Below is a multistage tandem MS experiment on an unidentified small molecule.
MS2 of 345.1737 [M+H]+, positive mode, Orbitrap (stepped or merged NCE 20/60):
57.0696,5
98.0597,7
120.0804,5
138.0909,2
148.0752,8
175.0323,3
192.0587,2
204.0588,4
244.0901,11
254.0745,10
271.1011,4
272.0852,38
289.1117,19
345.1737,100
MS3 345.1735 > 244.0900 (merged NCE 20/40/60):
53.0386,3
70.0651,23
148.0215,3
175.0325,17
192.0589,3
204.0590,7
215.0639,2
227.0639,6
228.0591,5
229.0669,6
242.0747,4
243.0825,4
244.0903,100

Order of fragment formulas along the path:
C18H25N4OS+ -(C5H11NO)-> C13H14N3S+
{"formula": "C18H24N4OS", "smiles": "CC(C)(C)NC(=O)C1CCN(c2ncnc3sc4c(c23)CCC4)C1"}
